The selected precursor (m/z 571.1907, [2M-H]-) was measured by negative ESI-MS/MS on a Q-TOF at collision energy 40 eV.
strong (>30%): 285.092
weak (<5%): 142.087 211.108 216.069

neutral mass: 286.0987
formula: C12H18N2O4S
smiles: O=C(CN1CSCC1=O)NC1CCC(C(=O)O)CC1
name: 4-[2-(4-oxo-1,3-thiazolidin-3-yl)acetamido]cyclohexane-1-carboxylic acid
